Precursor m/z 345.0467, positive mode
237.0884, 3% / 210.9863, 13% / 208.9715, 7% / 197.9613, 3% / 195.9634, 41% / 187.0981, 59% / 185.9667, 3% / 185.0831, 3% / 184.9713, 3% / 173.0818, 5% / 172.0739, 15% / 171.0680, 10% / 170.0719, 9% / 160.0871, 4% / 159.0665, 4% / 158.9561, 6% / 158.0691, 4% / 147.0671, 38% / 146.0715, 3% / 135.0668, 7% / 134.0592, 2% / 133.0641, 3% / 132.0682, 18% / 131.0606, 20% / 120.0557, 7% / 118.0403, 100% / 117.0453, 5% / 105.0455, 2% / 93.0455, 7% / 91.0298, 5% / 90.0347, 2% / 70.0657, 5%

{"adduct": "[M+H]+", "formula": "C14H13BrN6", "fragments": "195.9634 C7H5BrN2+; 187.0981 C10H11N4+; 118.0403 C6H4N3+", "smiles": "[nH]1ccc2c(N3CCCC3c3ncc(Br)cn3)ncnc12", "name": "5-bromo-2-(1-{7H-pyrrolo[2,3-d]pyrimidin-4-yl}pyrrolidin-2-yl)pyrimidine", "instrument": "Bruker timsTOF Pro 2", "collision_energy": "60 eV", "ccs": "168.2"}
